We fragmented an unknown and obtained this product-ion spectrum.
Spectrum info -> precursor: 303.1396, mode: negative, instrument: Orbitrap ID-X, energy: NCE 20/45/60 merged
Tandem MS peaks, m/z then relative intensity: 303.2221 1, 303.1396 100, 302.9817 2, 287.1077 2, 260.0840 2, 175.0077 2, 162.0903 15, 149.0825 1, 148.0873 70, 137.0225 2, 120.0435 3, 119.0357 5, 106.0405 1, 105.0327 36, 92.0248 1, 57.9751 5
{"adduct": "[M-H]-", "formula": "C14H20N6S", "smiles": "CC(C)Cc1cc(-c2nn3c(C(C)(C)C)nnc3s2)n[nH]1"}
